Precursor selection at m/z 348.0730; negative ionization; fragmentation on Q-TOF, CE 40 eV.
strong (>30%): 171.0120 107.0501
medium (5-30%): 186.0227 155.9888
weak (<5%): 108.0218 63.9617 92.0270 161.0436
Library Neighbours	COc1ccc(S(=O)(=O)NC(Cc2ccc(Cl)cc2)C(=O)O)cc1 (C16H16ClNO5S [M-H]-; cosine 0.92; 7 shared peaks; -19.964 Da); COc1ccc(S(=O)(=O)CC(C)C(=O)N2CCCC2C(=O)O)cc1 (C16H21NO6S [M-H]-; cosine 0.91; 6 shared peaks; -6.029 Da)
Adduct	[M-H]-
Formula	C14H17F2NO5S
Precursor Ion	C14H16F2NO5S-
Fragments	186.0227 C7H8NO3S-, 171.0120 C7H7O3S-, 155.9888 C6H4O3S-, 108.0218 C6H4O2-, 107.0501 C7H7O-
Smiles	COc1ccc(S(=O)(=O)NC2(C(=O)O)CCC(F)(F)CC2)cc1
